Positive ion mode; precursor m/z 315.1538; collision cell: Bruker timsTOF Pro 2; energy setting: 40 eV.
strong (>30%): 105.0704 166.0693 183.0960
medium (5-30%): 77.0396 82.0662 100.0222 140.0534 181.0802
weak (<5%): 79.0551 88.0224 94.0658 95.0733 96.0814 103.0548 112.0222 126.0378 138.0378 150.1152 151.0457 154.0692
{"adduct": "[M+H]+", "formula": "C18H22N2OS", "precursor_ion": "C18H23N2OS+", "smiles": "Cc1cnc(C2CCN(C(=O)Cc3ccccc3C)CC2)s1"}
